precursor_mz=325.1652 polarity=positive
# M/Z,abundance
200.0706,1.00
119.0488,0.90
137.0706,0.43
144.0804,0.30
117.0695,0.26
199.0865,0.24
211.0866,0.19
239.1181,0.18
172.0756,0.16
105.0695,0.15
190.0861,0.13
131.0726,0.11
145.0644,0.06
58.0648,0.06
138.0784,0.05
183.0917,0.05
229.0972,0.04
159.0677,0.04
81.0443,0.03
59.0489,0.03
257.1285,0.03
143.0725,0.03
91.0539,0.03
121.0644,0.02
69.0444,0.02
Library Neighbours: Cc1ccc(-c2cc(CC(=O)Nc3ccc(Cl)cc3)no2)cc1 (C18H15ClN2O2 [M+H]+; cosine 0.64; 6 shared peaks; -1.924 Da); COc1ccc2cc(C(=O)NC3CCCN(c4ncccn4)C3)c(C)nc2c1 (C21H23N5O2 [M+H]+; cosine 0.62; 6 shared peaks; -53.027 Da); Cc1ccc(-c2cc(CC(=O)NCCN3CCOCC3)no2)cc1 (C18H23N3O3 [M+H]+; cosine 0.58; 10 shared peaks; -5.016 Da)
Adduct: [M+H]+
Formula: C18H20N4O2
Smiles: Cc1ccc(-c2cc(CC(=O)NCCCn3ccnc3)no2)cc1
Instrument: Orbitrap ID-X
Collision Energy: NCE 60%
